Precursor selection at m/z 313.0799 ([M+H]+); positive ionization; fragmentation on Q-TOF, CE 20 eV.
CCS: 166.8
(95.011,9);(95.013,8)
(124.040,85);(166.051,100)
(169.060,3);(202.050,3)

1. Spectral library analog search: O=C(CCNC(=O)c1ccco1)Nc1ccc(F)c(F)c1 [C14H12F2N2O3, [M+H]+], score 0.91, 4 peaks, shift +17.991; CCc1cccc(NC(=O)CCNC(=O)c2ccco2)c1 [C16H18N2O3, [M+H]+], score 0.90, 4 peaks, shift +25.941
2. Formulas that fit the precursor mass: C14H11F3N2O3 (+1.4 ppm), C11H18ClFN2O3S (+5.0 ppm), C12H11ClF2N6 (+7.8 ppm), C7H14F2N8S2 (-7.9 ppm), C16H18ClFOS (-7.9 ppm); 73 CHNOPSFCl formulas within 10 ppm
3. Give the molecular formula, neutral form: C14H11F3N2O3
4. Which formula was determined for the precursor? C14H12F3N2O3+
5. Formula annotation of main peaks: 166.051 C8H8NO3+
6. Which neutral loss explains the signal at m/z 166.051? C6H4F3N
7. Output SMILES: O=C(CCNC(=O)c1ccco1)Nc1ccc(F)c(F)c1F
